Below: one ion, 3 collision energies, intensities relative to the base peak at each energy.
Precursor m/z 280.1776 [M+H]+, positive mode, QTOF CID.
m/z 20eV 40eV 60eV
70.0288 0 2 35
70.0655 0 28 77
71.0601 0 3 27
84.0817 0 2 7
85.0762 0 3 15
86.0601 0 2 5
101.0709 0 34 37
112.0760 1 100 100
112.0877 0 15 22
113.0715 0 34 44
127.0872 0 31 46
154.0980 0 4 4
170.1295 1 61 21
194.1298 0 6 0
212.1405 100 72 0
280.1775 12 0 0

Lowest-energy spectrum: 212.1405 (C10H18N3O2+) on top. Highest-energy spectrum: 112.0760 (C6H10NO+) on top.
1. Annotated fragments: 212.1405 C10H18N3O2+, 170.1295 C8H16N3O+, 127.0872 C6H11N2O+, 113.0715 C5H9N2O+, 112.0877 C5H10N3+, 112.0760 C6H10NO+, 101.0709 C4H9N2O+, 85.0762 C4H9N2+
2. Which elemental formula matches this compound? C13H21N5O2
3. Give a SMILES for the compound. CC(=O)N1CCN(C(=O)NC(C)Cn2ccnc2)CC1
